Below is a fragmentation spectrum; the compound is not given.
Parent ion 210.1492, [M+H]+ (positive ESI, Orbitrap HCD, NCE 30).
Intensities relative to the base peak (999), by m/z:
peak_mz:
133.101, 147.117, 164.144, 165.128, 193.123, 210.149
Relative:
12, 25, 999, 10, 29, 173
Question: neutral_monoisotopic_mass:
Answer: 209.1416
Question: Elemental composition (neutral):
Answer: C12H19NO2
Question: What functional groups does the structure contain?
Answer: carboxylic acid; primary amine
Question: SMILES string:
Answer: NC(C(=O)O)C12CC3CC(CC(C3)C1)C2
